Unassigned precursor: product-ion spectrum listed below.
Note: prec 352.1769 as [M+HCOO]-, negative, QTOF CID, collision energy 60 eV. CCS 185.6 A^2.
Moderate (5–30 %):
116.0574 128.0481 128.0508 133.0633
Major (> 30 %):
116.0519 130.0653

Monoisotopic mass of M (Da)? 307.1797
Ion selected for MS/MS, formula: C19H22N5O2-
Assign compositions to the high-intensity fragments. 130.0653 C9H8N-; 128.0508 C9H6N-; 116.0519 C8H6N-
Suggest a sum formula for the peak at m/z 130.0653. C9H8N-
What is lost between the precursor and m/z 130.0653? C10H14N4O2
Give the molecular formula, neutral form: C18H21N5
Functional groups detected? tertiary amine, aniline nitrogen, benzene ring, piperazine, pyrimidine, alkyne
Any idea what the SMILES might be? C#Cc1cccc(NCc2cnc(N3CCN(C)CC3)nc2)c1
